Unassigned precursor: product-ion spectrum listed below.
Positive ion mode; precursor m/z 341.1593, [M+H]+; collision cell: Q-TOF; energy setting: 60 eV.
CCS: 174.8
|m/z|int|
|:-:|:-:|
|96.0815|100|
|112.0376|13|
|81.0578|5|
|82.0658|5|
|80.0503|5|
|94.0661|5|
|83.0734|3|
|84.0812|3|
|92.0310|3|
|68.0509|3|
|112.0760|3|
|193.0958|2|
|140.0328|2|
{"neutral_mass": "340.1511", "precursor_ion": "C16H20F3N4O+", "fragments": "112.0376 C3H5F3N+, 96.0815 C6H10N+, 84.0812 C5H10N+, 83.0734 C5H9N+, 82.0658 C5H8N+", "formula": "C16H19F3N4O", "rdbe": "8", "groups": "amide; tertiary amine; benzene ring; pyrrolidine; imidazole; trifluoromethyl", "smiles": "O=C(CN1CCCC1Cn1cnc2ccccc21)NCC(F)(F)F"}
